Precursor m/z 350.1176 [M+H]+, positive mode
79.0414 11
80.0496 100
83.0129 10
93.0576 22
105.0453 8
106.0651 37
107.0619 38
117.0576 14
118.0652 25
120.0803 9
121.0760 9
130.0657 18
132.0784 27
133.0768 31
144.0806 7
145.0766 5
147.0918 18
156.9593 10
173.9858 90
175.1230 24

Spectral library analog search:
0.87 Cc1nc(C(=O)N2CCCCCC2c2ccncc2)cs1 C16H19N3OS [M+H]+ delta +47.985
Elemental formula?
C16H19N3O4S
2D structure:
c1(C(=O)N2CCCCCC2c2ccncc2)coc(S(N)(=O)=O)c1
Instrument:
Bruker timsTOF Pro 2
Which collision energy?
60 eV
Collision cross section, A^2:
187.9
